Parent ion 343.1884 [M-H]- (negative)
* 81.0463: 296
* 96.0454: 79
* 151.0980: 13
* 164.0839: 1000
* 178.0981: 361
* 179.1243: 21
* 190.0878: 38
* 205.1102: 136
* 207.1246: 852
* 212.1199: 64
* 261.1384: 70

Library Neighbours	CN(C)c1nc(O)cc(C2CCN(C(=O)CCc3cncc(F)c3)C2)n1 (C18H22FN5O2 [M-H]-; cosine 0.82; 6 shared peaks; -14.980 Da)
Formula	C17H24N6O2
Groups	amide; pyrrolidine; pyrazole; pyrimidine
Smiles	Cc1cnn(CCC(=O)N2CCC(c3cc(O)nc(N(C)C)n3)C2)c1
Instrument	Bruker timsTOF Pro 2
Collision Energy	60 eV
Ccs	200.3
